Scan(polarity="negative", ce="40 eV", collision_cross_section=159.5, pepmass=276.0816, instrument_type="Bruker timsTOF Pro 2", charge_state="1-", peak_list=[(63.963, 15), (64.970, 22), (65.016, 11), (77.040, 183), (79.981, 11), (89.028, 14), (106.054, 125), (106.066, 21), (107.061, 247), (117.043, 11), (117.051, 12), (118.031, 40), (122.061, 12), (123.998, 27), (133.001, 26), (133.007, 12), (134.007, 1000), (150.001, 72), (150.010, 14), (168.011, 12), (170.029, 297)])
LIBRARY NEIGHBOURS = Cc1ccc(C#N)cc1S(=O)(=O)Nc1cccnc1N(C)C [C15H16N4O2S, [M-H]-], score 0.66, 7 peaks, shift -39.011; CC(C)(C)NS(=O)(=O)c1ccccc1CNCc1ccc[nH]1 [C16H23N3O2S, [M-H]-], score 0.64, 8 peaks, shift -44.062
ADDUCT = [M-H]-
FORMULA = C13H15N3O2S
FRAGMENTS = 170.029 C7H8NO2S-; 150.001 C7H4NOS-; 107.061 C6H7N2-; 106.054 C6H6N2-; 77.040 C6H5-
NAME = 2-(aminomethyl)-N-(4-methylpyridin-3-yl)benzene-1-sulfonamide
SMILES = c1cncc(NS(=O)(=O)c2ccccc2CN)c1C
